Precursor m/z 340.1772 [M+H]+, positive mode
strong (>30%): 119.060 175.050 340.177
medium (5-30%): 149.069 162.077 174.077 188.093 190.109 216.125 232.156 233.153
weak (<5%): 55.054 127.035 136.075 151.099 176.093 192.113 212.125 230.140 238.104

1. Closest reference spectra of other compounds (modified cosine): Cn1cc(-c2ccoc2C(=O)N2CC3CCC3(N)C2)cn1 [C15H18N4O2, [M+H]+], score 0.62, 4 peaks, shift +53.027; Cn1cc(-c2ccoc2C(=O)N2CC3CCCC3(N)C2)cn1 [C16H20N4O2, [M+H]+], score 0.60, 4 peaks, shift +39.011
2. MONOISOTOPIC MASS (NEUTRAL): 339.1695
3. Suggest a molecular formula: C18H21N5O2
4. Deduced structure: Cn1cc(-c2ccc(C(=O)N3CCC(c4ccnn4C)CC3)o2)cn1
5. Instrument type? Orbitrap ID-X
6. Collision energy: NCE 20/30/45/60 merged
